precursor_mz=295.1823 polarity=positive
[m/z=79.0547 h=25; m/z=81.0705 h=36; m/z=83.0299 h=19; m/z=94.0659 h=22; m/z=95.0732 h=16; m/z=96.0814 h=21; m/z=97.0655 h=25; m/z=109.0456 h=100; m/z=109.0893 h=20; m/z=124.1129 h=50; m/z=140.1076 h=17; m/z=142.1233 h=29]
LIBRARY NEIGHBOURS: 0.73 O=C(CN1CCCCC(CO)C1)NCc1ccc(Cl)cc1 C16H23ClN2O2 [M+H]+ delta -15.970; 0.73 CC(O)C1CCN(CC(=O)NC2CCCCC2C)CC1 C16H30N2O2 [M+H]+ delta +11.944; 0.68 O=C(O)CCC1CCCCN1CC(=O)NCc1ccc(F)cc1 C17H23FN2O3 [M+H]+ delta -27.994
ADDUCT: [M+H]+
FORMULA: C16H23FN2O2
GROUPS: amide; alcohol; tertiary amine; benzene ring; piperidine; aryl fluoride
NAME: N-[(4-fluorophenyl)methyl]-2-[4-(1-hydroxyethyl)piperidin-1-yl]acetamide
SMILES: C(NC(=O)CN1CCC(C(C)O)CC1)c1ccc(F)cc1
INSTRUMENT: Bruker timsTOF Pro 2
COLLISION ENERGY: 60 eV
CCS: 176.3
